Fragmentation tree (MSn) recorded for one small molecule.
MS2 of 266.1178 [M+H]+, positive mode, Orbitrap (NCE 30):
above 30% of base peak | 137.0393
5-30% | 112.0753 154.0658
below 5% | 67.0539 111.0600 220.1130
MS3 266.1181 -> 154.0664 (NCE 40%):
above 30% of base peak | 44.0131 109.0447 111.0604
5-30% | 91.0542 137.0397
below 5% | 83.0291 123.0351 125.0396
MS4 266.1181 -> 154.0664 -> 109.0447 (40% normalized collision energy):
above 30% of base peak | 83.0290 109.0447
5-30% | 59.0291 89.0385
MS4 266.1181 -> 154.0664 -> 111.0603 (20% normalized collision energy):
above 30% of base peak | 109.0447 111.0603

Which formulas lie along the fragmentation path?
C14H17FNO3+ -(C6H8O2)-> C8H9FNO+ -(CH3NO)-> C7H6F+
C14H17FNO3+ -(C6H8O2)-> C8H9FNO+ -(CHNO)-> C7H8F+
1. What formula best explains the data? C14H16FNO3
2. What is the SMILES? Cc1ccc(F)cc1C(=O)NC1CCC(C(=O)O)C1
